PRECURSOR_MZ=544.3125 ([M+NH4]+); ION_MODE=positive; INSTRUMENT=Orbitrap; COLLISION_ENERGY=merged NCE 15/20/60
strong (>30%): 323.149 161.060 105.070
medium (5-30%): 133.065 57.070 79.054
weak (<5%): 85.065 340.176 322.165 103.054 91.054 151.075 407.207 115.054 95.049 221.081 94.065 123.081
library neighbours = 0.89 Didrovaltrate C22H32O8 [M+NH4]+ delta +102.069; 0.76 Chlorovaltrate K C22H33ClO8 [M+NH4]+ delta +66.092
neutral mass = 526.2778
candidate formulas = C23H45Cl2FN6S (-0.1 ppm), C31H43ClN2OS (+0.4 ppm), C21H43F4N2O6P (-1.5 ppm), C27H42O10 (+1.7 ppm), C21H38N10O4S (-2.2 ppm); 114 CHNOPSFCl formulas within 5 ppm
formula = C27H42O10
diagnostic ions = 57.070 = butyl cation
class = Organic acids and derivatives > Carboxylic acids and derivatives > Tetracarboxylic acids and derivatives
groups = ester, alcohol
smiles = CC(=O)OC1CC2C(COC(=O)CC(C)C)=COC(OC(=O)CC(C)C)C2C1(O)COC(=O)CC(C)C
